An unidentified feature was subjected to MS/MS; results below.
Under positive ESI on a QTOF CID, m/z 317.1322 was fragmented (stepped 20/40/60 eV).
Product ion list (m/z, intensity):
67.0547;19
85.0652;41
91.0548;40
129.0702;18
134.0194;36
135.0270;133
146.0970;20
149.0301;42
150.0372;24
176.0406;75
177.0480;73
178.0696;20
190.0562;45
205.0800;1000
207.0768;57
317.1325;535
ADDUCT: [M+H]+
DIAGNOSTIC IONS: 91.0548 = benzyl/tropylium
FORMULA: C17H20N2O2S
RDBE: 9
NAME: N-[4-(4-ethylphenyl)-1,3-thiazol-2-yl]oxane-4-carboxamide
SMILES: CCc1ccc(-c2csc(NC(=O)C3CCOCC3)n2)cc1
